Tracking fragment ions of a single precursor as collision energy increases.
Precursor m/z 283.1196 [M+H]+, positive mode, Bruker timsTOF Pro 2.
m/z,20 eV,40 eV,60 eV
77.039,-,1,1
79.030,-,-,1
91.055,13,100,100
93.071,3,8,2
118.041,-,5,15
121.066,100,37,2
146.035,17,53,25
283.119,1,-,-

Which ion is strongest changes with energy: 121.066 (C8H9O+) at the low end, 91.055 (C7H7+) at the high end.
Question: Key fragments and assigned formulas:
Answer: 146.035 C7H4N3O+; 121.066 C8H9O+; 118.041 C6H4N3+; 91.055 C7H7+
Question: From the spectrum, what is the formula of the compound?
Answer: C15H14N4O2
Question: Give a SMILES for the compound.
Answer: COc1ccccc1CNC(=O)c1cnn2cccnc12
